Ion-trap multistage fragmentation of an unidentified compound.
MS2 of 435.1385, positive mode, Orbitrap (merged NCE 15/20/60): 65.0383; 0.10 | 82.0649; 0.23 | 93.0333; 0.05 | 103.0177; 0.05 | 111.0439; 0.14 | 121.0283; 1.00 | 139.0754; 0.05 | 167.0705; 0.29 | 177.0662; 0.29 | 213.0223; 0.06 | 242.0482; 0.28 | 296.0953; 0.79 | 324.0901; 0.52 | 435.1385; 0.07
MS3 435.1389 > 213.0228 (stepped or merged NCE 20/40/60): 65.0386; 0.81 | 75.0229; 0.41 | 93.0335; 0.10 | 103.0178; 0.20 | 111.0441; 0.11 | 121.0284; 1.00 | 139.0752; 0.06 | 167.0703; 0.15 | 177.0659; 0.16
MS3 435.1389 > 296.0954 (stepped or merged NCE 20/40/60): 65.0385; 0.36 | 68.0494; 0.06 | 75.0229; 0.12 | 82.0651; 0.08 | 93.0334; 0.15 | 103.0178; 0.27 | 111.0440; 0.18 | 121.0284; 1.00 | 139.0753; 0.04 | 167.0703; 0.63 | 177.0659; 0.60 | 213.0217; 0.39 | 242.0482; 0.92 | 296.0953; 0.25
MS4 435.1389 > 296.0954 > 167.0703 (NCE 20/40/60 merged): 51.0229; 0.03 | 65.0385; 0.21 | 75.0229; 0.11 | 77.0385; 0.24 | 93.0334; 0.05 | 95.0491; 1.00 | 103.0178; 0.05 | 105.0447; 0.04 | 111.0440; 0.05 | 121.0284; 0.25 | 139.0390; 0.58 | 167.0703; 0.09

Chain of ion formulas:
C21H24FN2O5S+ -(C7H6FNO)-> C14H18NO4S+
Question: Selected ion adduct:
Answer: [M+H]+
Question: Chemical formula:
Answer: C21H23FN2O5S
Question: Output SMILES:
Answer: CCOC(=O)c1cccc(S(=O)(=O)N2CCC(C(=O)Nc3ccc(F)cc3)CC2)c1
